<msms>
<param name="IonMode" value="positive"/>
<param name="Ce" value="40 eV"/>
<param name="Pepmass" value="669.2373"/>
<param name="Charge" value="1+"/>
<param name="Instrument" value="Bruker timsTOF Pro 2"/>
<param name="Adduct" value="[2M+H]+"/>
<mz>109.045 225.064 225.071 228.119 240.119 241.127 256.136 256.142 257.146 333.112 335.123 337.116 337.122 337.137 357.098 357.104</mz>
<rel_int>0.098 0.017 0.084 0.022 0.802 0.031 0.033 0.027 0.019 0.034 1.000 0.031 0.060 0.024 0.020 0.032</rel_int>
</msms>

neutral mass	334.1151
formula	C17H19FN2O2S
precursor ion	C34H39F2N4O4S2+
diagnostic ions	109.045 = fluorobenzyl
smiles	CS(=O)(=O)N1CCc2c(cccc2NCc2cccc(F)c2)C1
